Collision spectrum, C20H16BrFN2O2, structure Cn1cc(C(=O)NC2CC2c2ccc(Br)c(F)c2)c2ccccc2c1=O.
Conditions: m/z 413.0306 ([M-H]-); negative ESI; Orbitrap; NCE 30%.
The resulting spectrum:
41.9981 (25, CNO-), 78.9183 (100, Br-), 158.0605 (33, C10H8NO-), 213.0663 (51, C12H9N2O2-), 225.0663 (30, C13H9N2O2-), 253.9615 (16), 413.0315 (14)
